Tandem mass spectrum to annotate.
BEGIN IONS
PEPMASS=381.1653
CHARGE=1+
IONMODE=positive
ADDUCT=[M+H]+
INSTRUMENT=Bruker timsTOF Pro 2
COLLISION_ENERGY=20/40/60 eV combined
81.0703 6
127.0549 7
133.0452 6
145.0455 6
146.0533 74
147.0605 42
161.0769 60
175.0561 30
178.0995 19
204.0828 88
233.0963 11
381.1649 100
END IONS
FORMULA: C19H25FN2O3S
SMILES: CS(=O)(=O)C1CCC(NC(=O)N2CC=C(c3ccc(F)cc3)CC2)CC1
NAME: 4-(4-fluorophenyl)-N-(4-methanesulfonylcyclohexyl)-1,2,3,6-tetrahydropyridine-1-carboxamide
